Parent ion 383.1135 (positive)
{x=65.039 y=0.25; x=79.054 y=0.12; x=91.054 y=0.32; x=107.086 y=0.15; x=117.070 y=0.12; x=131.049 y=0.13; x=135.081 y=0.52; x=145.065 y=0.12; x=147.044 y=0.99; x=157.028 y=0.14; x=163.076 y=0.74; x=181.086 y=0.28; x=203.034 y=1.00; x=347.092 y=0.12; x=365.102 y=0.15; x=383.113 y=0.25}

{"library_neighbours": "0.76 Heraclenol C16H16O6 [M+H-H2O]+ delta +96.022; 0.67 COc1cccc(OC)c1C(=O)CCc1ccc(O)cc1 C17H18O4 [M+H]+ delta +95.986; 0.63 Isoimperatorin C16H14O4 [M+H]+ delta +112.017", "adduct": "[M+H]+", "neutral_mass": "382.1053", "candidate_formulas": "C16H19ClF4N2O2 (-2.3 ppm), C21H18O7 (+2.5 ppm), C15H25ClFN2O2PS (+4.0 ppm), C13H23ClN4O5S (-4.0 ppm); 77 CHNOPSFCl formulas within 5 ppm", "formula": "C21H18O7", "name": "2',3'-Epoxyindicolactone", "smiles": "CC1=CC(CC2(C)OC2COc2c3occc3cc3ccc(=O)oc23)OC1=O", "instrument": "Orbitrap ID-X, MSn scans merged into one pseudo-MS2", "collision_energy": "merged NCE 15/20/40/60"}
